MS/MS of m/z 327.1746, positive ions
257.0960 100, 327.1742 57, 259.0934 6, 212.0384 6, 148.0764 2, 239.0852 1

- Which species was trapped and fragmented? [M+H]+
- Neutral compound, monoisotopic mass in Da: 326.1664
- Formulas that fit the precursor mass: C16H26N2O3S (+2.8 ppm), C11H27ClN6OS (+5.4 ppm), C10H27N6O2PS (+6.0 ppm), C16H29ClF2S (+8.2 ppm); 37 CHNOPSFCl formulas within 10 ppm
- What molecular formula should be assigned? C16H26N2O3S
- Which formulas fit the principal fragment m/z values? 257.0960 C11H17N2O3S+, 212.0384 C9H10NO3S+
- In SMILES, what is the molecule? CCN(C(=O)c1ccc(S(=O)(=O)N(C)C)cc1)C(C)C(C)C
- Compound: 4-(dimethylsulfamoyl)-N-ethyl-N-(3-methylbutan-2-yl)benzamide
- Instrument: Bruker timsTOF Pro 2
- Which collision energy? 20 eV
- CCS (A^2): 178.1
